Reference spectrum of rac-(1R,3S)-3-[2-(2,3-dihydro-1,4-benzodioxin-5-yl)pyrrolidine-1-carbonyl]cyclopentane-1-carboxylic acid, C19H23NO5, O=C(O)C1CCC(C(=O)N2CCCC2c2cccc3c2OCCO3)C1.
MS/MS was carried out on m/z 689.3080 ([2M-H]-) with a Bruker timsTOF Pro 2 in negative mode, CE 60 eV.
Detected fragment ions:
344.1518:100% = C19H22NO5-
326.1421:3% = C19H20NO4-
204.1034:17% = C12H14NO2-
202.0875:3% = C12H12NO2-
187.0775:3% = C12H11O2-
175.0749:5%
156.0655:7%
138.0581:4% = C7H8NO2-
Collision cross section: 254.2
